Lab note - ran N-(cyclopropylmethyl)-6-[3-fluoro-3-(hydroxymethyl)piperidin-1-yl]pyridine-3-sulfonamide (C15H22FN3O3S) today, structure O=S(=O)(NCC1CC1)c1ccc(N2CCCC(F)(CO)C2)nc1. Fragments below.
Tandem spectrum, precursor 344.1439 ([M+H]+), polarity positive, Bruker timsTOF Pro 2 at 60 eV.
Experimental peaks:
# low, up to 5%
119.061
# mid, 5 to 30%
78.034 / 83.074 [C5H9N+] / 95.073 [C6H9N+] / 106.053 [C6H6N2+] / 120.069 / 144.069 / 149.072 / 157.007 / 171.093 / 172.100 / 186.034 / 200.050 / 224.049 [C9H10N3O2S+] / 240.081 / 252.081
# high, over 30%
131.061 / 132.069 / 160.100 / 212.049
